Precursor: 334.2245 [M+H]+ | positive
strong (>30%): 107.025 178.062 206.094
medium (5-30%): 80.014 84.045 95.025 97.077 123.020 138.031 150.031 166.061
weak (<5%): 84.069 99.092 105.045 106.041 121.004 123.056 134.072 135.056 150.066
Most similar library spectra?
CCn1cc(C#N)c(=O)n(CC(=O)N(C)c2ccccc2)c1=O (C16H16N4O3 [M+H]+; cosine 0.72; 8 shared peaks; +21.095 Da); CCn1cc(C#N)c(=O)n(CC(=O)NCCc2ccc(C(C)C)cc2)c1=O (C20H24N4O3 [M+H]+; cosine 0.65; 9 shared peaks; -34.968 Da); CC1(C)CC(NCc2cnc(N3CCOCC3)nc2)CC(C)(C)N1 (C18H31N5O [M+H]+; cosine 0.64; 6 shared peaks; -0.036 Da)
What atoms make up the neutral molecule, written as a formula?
C17H27N5O2
Structure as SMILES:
N#Cc1cn(CC)c(=O)n(CCCN2CCN(C(C)C)CC2)c1=O
Which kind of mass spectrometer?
Bruker timsTOF Pro 2
Which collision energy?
60 eV
Collision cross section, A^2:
176.7
